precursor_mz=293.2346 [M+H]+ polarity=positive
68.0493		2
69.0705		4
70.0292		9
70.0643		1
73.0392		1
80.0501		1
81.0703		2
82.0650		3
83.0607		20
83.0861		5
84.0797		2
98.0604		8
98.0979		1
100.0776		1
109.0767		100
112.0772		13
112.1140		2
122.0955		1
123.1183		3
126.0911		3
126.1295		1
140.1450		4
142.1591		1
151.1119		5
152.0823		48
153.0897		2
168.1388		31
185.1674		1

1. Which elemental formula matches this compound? C16H28N4O
2. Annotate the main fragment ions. 168.1388 C10H18NO+, 152.0823 C7H10N3O+, 109.0767 C6H9N2+
3. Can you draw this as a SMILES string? CC(C)CC1CCCCN1C(=O)NC(C)c1cnn(C)c1
4. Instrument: Bruker timsTOF Pro 2
5. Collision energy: 40 eV
6. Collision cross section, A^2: 179.7
